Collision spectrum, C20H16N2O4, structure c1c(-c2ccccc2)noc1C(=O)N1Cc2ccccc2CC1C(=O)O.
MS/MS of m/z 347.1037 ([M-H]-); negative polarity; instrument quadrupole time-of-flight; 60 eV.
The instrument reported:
mz = [96.009, 115.054, 116.052, 116.057, 128.052, 130.067, 144.044, 146.062, 156.046, 158.058, 171.056]
intensity = [100, 4, 16, 4, 11, 5, 10, 3, 3, 4, 35]
label = ["C4H2NO2-", "C9H7-", "C8H6N-", "", "C9H6N-", "C9H8N-", "C9H6NO-", "C9H8NO-", "C10H6NO-", "", "C10H7N2O-"]
